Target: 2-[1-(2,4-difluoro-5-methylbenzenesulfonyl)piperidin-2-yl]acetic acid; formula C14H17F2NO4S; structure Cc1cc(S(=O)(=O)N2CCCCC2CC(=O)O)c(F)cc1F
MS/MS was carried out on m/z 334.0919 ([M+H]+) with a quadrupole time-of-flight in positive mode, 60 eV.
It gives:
#m/z	Intensität %	Zuordnung
77.019	6
84.081	4	C5H10N+
95.029	11	C6H4F+
96.038	4
101.022	4
107.031	3
115.036	26	C6H5F2+
115.041	5
127.035	100	C7H5F2+
143.027	10
143.031	48
155.039	3
155.042	10
155.050	4
190.992	4
190.996	10
CCS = 164.4
